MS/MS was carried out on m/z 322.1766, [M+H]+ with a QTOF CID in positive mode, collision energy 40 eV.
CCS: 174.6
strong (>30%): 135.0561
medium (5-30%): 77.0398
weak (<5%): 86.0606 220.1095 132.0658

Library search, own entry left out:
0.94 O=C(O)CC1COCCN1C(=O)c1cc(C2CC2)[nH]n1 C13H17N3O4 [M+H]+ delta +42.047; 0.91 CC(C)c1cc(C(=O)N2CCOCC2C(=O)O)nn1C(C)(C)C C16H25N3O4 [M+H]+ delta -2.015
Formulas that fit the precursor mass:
C16H23N3O4 (+1.5 ppm), C19H22F3N (-3.5 ppm), C11H24ClN7O2 (+4.1 ppm), C12H19N9O2 (+9.8 ppm); 26 CHNOPSFCl formulas within 10 ppm
Give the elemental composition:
C16H23N3O4
Annotated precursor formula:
C16H24N3O4+
Chemical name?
4-(1-tert-butyl-5-cyclopropyl-1H-pyrazole-3-carbonyl)morpholine-2-carboxylic acid
Elucidated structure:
c1c(C(=O)N2CCOC(C(=O)O)C2)nn(C(C)(C)C)c1C1CC1
